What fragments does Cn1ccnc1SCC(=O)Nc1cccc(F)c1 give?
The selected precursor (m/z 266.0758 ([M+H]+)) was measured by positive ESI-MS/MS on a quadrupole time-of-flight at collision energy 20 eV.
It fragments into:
#Product m/z	I	assignment
127.0330	17	C5H7N2S+
155.0280	100	C6H7N2OS+
157.0241	5
248.0659	6	C12H11FN3S+
266.0765	29	C12H13FN3OS+
Ion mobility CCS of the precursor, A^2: 159.0
